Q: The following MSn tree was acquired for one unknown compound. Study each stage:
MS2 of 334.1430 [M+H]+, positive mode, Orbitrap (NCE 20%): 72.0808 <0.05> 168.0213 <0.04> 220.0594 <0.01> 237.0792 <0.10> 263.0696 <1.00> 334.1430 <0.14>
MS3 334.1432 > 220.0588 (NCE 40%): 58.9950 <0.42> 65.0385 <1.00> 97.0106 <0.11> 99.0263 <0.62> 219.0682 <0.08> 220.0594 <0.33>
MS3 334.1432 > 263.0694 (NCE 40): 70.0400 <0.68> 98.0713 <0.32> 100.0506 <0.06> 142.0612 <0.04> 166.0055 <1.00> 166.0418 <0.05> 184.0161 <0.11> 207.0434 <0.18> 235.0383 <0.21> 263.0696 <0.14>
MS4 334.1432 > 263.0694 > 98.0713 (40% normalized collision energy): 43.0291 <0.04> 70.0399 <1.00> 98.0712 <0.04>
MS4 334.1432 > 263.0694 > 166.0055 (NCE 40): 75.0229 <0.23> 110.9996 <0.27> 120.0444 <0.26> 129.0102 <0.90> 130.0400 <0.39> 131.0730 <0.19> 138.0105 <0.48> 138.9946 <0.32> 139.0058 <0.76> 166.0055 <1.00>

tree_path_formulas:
C16H21ClN5O+ -(C4H9N)-> C12H12ClN4O+ -(C8H4ClNO)-> C4H8N3+
C16H21ClN5O+ -(C4H9N)-> C12H12ClN4O+ -(C4H7N3)-> C8H5ClNO+
Formula	C16H20ClN5O
Smiles	c1nc(CNc2ccc(Cl)cc2C(=O)N2CCCC2)n(CC)n1
